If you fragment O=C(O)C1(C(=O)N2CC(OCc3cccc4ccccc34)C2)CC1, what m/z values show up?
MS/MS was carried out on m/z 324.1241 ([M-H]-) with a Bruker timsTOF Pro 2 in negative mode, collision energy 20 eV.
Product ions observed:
84.0440:5 (C4H6NO-);124.0764:14 (C7H10NO-);126.0546:3 (C6H8NO2-);
127.0555:62 (C10H7-);152.0649:4 (C12H8-);152.0721:27 (C8H10NO2-);
157.0655:95 (C11H9O-);177.0684:4;183.0824:28 (C13H11O-);
207.0822:100;234.1306:6 (C17H16N-);250.1251:10 (C17H16NO-);
252.1388:11 (C17H18NO-);260.1074:4 (C18H14NO-);280.1359:18 (C18H18NO2-);
324.1250:12 (C19H18NO4-)
CCS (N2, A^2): 250.4
